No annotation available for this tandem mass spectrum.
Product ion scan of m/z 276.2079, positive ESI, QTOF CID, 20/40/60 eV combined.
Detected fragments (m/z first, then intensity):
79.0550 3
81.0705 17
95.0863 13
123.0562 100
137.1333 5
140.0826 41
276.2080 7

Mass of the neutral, [M+H]+ basis: 276.2079 - 1.0073 = 275.2006 Da
A 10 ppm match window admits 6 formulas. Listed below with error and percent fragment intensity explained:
C13H26FN3O2 -1.0 ppm, 19%
C14H30NO2P -2.9 ppm, 19%
C16H25N3O +3.1 ppm, 100%
Formula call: C16H25N3O | +3.1 ppm | RDBE 6
Here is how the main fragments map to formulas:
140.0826 C6H10N3O+, loss of C10H16
137.1333 C10H17+, loss of C6H9N3O
123.0562 C6H7N2O+, loss of C10H19N
95.0863 C7H11+, loss of C9H15N3O
81.0705 C6H9+, loss of C10H17N3O
79.0550 C6H7+, loss of C10H19N3O
Which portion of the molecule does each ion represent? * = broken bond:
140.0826 *NC(=O)c1n[nH]c(C)c1C
137.1333 *C1CCCCC12CCCC2
123.0562 *C(=O)c1n[nH]c(C)c1C
95.0863 *CCC1(*)CCCC1
On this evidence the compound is 4,5-dimethyl-N-{spiro[4.5]decan-6-yl}-1H-pyrazole-3-carboxamide (C16H25N3O), SMILES Cc1[nH]nc(C(=O)NC2CCCCC23CCCC3)c1C.
